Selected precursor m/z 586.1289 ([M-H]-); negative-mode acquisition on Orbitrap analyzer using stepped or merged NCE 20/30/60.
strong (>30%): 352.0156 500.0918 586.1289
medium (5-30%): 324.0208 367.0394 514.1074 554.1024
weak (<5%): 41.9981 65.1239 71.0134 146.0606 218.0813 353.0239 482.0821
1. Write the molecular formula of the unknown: C32H27Cl2N3O4
2. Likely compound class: Azoles / Pyrazoles
3. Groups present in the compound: carboxylic acid, amide, methoxy, benzene ring, pyrazole, aryl chloride
4. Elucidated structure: COc1ccc2cc(-c3cc(-c4cc(Cl)cc(Cl)c4)nn3C(C)c3ccc(C(=O)NCCC(=O)O)cc3)ccc2c1
